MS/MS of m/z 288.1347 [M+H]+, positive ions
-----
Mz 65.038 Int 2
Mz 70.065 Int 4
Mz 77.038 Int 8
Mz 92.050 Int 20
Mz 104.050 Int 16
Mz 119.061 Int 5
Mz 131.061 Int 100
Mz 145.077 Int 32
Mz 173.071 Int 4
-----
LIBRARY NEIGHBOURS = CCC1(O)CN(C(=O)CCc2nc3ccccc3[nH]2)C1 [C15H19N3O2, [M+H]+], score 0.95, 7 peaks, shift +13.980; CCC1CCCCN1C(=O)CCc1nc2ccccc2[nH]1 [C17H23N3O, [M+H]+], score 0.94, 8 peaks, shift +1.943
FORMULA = C15H17N3O3
DIAGNOSTIC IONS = 77.038 = phenyl; 70.065 = pyrrolinium (proline/pyrrolidine immonium)
SMILES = O=C(O)C1CCCN1C(=O)CCc1nc2ccccc2[nH]1
INSTRUMENT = Bruker timsTOF Pro 2
COLLISION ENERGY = 60 eV
CCS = 165.3
